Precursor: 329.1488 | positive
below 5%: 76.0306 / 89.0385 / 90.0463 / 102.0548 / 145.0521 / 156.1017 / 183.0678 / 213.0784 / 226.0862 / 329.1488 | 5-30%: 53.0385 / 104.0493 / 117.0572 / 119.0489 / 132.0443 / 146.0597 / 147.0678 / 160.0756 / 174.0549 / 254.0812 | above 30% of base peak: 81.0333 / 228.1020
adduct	[M+H]+
neutral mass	328.1423
formula	C18H20N2O4
smiles	COc1ccc2cc(C(=O)N(CCOC)Cc3ccoc3)[nH]c2c1
instrument	Orbitrap ID-X, MSn scans merged into one pseudo-MS2
collision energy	stepped or merged NCE 15/20/40/60
